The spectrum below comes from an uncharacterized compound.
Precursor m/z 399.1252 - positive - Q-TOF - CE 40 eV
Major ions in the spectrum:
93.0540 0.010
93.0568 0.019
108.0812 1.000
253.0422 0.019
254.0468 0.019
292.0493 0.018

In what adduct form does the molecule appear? [M+Na]+
Monoisotopic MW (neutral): 376.1358
What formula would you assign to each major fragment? 108.0812 C7H10N+
Identify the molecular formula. C21H20N4OS
Groups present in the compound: amide; benzene ring; thiophene; pyrazole
In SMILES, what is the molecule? Cc1ccc(CNC(=O)c2cn(-c3ccccc3)nc2-c2cccs2)n1C
